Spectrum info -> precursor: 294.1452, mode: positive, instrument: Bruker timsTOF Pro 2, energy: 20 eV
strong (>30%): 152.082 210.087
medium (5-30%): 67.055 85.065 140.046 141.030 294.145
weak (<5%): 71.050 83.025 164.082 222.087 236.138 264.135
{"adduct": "[M+H]+", "formula": "C14H19N3O4", "smiles": "CCCc1nc(-c2noc(COC3CCOCC3)n2)co1", "name": "5-[(oxan-4-yloxy)methyl]-3-(2-propyl-1,3-oxazol-4-yl)-1,2,4-oxadiazole"}
